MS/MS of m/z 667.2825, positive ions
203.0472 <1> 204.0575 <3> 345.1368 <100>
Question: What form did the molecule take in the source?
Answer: [2M+Na]+
Question: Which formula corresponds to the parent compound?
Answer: C15H22N4O2S
Question: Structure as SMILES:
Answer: CC(Sc1nnc(C2CC2)n1C1CC1)C(=O)N1CCOCC1
Question: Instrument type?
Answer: Bruker timsTOF Pro 2
Question: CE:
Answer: 20/40/60 eV combined
Question: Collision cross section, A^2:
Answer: 249.0
